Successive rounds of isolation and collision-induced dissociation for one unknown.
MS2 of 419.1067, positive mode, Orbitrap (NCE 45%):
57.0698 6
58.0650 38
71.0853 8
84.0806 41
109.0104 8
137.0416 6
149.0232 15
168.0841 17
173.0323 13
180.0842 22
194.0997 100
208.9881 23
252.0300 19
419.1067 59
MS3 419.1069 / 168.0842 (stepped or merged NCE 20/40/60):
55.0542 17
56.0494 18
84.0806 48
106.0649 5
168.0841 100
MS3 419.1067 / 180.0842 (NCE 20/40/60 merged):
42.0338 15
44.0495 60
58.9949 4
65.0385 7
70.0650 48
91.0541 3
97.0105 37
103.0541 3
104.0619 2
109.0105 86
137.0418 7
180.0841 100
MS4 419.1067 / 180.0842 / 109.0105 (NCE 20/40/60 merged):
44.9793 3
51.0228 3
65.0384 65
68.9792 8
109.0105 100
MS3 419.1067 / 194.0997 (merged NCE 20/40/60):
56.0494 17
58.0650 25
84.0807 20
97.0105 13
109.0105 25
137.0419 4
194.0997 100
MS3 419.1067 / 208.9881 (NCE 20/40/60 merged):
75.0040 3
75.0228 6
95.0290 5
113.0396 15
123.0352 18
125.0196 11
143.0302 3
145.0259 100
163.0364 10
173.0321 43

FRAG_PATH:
C18H22F3N2O2S2+, minus C9H8F3NO2S gives C9H14NS+
C18H22F3N2O2S2+, minus C8H8F3NO2S gives C10H14NS+, minus C4H9N gives C6H5S+
C18H22F3N2O2S2+, minus C7H6F3NO2S gives C11H16NS+
C18H22F3N2O2S2+, minus C11H18N2S gives C7H4F3O2S+
1. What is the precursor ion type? [M+H]+
2. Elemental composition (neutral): C18H21F3N2O2S2
3. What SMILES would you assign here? O=S(=O)(NCCN1CCC(c2cccs2)CC1)c1ccc(C(F)(F)F)cc1
